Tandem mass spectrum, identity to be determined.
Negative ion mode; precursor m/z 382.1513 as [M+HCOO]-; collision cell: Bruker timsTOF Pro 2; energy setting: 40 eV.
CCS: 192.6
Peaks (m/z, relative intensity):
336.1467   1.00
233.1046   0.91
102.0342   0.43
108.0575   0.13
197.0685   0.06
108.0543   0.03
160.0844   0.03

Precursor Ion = C19H20N5O4-
Fragments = 336.1467 C18H18N5O2-; 233.1046 C11H13N4O2-; 108.0575 C5H6N3-; 102.0342 C7H4N-
Neutral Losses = CH2O2 (formic acid from the adduct) to 336.1467
Formula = C18H19N5O2
Smiles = C(=O)(NC1CCOCC1Nc1ccnc(C)n1)c1ccc(C#N)cc1
